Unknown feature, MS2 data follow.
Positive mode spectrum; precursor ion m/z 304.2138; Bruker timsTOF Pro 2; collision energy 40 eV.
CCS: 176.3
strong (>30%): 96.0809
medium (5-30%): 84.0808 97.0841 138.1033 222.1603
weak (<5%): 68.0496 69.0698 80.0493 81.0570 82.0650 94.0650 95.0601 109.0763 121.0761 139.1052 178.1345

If [M+H]+ is correct, the neutral compound is 304.2138 - 1.0073 = 303.2065 Da.
We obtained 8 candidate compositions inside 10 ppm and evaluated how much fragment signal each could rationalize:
C13H26FN5O2 -1.7 ppm, 88%
C16H25N5O +2.0 ppm, 94%
C14H30N3O2P -3.4 ppm, 86%
C13H29N5OS -9.1 ppm, 86%
Formula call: C16H25N5O | +2.0 ppm | RDBE 7
Observed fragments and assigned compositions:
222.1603 C12H20N3O+, loss of C4H6N2
178.1345 C10H16N3+, loss of C6H10N2O
138.1033 C7H12N3+, loss of C9H14N2O
96.0809 C6H10N+, loss of C10H16N4O
84.0808 C5H10N+, loss of C11H16N4O
The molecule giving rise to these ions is c1c(C)cnn1CC1CCCN1Cc1noc(C(C)(C)C)n1 (C16H25N5O).
